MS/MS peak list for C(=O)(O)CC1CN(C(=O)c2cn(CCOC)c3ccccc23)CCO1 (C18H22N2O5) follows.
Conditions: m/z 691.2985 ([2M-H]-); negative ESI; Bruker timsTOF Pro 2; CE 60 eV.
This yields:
116.050, 0.03 <C8H6N->; 170.061, 0.03 <C11H8NO->; 174.091, 0.58 <C11H12NO->; 190.090, 0.02; 216.104, 0.02 <C13H14NO2->; 218.082, 1.00; 271.144, 0.08 <C16H19N2O2->; 283.145, 0.02 <C17H19N2O2->; 301.155, 0.32 <C17H21N2O3->; 345.145, 0.82 <C18H21N2O5->
